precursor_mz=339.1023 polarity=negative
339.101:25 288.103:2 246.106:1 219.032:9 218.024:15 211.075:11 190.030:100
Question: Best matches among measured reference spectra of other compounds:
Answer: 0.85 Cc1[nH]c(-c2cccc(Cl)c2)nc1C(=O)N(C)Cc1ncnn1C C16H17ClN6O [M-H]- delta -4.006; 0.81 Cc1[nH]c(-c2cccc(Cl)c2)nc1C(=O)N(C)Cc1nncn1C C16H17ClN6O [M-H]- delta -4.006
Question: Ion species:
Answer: [M-H]-
Question: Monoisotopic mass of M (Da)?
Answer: 340.1091
Question: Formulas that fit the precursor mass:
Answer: C13H14F2N6O3 (+0.1 ppm), C18H17ClN4O (+1.4 ppm), C12H21ClF4O4 (+9.2 ppm); 85 CHNOPSFCl formulas within 10 ppm
Question: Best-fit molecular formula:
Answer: C18H17ClN4O
Question: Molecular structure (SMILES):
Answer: Cc1[nH]c(-c2cccc(Cl)c2)nc1C(=O)N(C)Cc1ccccn1
Question: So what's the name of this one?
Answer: 2-(3-chlorophenyl)-N,5-dimethyl-N-[(pyridin-2-yl)methyl]-1H-imidazole-4-carboxamide
Question: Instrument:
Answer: Bruker timsTOF Pro 2
Question: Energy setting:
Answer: 40 eV
Question: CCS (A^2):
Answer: 183.4
